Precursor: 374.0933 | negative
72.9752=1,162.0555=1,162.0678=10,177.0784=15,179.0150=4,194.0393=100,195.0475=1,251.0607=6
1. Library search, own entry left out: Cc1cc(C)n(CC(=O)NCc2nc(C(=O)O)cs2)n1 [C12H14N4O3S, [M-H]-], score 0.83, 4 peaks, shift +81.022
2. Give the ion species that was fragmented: [M-H]-
3. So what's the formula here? C16H17N5O4S
4. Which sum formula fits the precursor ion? C16H16N5O4S-
5. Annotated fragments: 251.0607 C10H11N4O2S-; 194.0393 C8H8N3OS-; 162.0678 C8H8N3O-
6. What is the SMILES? Cc1occc1-c1nnc(SCC(=O)NC(=O)NCc2ccco2)n1C
7. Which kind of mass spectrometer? Bruker timsTOF Pro 2
8. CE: 40 eV
9. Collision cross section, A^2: 188.0
